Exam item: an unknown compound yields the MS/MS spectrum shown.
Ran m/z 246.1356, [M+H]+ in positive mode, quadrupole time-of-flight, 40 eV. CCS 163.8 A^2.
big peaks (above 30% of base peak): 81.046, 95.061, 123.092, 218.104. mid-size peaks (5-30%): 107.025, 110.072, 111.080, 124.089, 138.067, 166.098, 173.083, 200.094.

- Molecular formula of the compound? C12H15N5O
- SMILES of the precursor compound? CCn1nc(C)c(NC(=O)c2ccnnc2)c1C
